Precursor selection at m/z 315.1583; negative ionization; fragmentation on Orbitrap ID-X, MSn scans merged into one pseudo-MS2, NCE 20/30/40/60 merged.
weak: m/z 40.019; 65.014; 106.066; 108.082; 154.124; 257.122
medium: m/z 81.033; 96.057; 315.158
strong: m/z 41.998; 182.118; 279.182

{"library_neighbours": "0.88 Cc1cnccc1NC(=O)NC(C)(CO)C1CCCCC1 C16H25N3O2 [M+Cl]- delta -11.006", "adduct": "[M+Cl]-", "formula": "C14H24N4O2", "smiles": "Cn1nccc1NC(=O)NC(C)(CO)C1CCCCC1"}
